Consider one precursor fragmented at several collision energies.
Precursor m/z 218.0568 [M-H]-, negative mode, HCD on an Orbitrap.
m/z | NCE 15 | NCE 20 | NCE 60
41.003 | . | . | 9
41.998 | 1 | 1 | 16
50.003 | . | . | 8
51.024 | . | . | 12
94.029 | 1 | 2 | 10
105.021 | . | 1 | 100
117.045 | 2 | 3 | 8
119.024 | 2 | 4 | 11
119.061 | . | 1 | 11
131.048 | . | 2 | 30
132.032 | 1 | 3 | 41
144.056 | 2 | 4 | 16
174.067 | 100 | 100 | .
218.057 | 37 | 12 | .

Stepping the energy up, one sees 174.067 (C9H8N3O-) lose its lead to 105.021 (C6H3NO-).
FRAGMENTS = 174.067 C9H8N3O-, 144.056 C8H6N3-, 131.048 C7H5N3-, 105.021 C6H3NO-, 41.998 CNO-
FORMULA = C10H9N3O3
SMILES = Cn1cc(-n2cc(C(=O)O)ccc2=O)cn1
